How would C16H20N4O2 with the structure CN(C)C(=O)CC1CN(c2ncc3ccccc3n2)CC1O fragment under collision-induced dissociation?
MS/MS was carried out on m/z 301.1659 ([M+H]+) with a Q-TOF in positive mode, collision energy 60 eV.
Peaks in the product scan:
strong (>30%): 129.0453 196.0878
medium (5-30%): 68.0504 102.0345 131.0608 145.0636 158.0717 168.0693 169.0765 170.0743 195.0844 208.0874 210.1032
weak (<5%): 72.0452 82.0659 116.0497 146.0713 181.0770 182.0765 183.0883
